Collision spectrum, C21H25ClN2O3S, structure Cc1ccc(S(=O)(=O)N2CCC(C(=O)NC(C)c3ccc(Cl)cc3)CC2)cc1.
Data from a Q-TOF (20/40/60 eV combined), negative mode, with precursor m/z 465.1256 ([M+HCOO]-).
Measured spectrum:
106.0666 9 C7H8N-
155.0177 20 C7H7O2S-
170.0285 72 C7H8NO2S-
238.0903 2 C12H16NO2S-
419.1214 100 C21H24ClN2O3S-
CCS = 209.6
